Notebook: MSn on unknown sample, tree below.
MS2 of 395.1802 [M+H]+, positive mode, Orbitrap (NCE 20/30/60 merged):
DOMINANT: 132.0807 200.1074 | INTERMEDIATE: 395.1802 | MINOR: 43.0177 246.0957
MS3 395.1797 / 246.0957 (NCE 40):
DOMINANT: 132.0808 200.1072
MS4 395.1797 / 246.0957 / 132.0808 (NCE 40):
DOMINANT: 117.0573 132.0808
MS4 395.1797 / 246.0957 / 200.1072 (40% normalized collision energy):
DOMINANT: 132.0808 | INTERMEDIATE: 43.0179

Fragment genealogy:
C23H27N2O2S+, minus C9H11NO gives C14H16NOS+, minus C5H6OS gives C9H10N+
C23H27N2O2S+, minus C9H11NO gives C14H16NOS+, minus CH2S gives C13H14NO+
Q: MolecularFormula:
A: C23H26N2O2S
Q: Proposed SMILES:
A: c1(CSCC(=O)NCCc2ccccc2)nc(-c2ccc(CC)cc2)oc1C
Q: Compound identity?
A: iCRT3
